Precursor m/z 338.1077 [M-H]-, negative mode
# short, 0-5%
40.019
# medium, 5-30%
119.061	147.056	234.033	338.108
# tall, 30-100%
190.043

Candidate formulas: C15H19FN3O3P (+0.5 ppm), C13H22FNO6S (-0.6 ppm), C17H23ClNO2P (-1.5 ppm), C11H22ClF4N3S (-2.8 ppm), C19H18ClN3O (+3.4 ppm); 31 CHNOPSFCl formulas within 5 ppm
Best-fit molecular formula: C19H18ClN3O
What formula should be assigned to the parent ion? C19H17ClN3O-
Detected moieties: amide, benzene ring, pyridine, aryl chloride
Proposed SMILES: CC(NC(=O)c1cc(-c2ccc(Cl)cc2)cn1C)c1cccnc1
Structure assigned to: 4-(4-CHLOROPHENYL)-1-METHYL-N-[1-(PYRIDIN-3-YL)ETHYL]-1H-PYRROLE-2-CARBOXAMIDE
Instrument: Orbitrap ID-X
Which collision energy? 30% (normalized)
